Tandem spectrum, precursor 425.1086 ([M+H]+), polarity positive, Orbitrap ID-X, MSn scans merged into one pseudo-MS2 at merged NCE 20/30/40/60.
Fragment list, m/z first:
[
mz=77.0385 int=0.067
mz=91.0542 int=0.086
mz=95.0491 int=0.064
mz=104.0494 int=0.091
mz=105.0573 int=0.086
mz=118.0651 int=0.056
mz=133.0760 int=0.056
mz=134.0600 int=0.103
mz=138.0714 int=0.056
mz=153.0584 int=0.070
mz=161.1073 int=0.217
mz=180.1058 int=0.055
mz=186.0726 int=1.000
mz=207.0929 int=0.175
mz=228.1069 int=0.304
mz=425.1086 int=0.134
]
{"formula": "C18H18F2N4O4S", "fragments": "207.0929 C11H12FN2O+, 186.0726 C9H10F2NO+, 161.1073 C10H13N2+, 134.0600 C8H8NO+, 118.0651 C8H8N+, 104.0494 C7H6N+, 95.0491 C6H7O+, 77.0385 C6H5+", "smiles": "O=c1[nH]c2ccc(S(=O)(=O)N3CCN(c4ccccc4OC(F)F)CC3)cc2[nH]1"}
